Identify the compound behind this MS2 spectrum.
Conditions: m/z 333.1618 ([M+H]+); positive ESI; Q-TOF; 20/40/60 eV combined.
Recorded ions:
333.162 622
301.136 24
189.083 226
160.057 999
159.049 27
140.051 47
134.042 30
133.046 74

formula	C18H21FN2O3
smiles	COC(=O)C1(CNCc2cc(F)cc3cccnc23)CCOCC1
